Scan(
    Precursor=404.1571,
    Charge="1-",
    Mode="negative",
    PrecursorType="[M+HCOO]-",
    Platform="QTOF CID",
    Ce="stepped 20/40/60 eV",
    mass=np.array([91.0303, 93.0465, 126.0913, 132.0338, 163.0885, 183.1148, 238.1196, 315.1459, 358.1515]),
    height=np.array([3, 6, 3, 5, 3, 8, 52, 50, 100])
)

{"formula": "C17H21N5O4", "smiles": "CNC(=O)C12CCOCC1CN(C(=O)Cn1nc3ccccn3c1=O)C2"}
